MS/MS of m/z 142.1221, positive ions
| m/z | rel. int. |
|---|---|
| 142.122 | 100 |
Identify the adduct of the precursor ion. [M+H]+
Chemical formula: C8H15NO
Which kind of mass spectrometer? Orbitrap ID-X
Collision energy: NCE 20
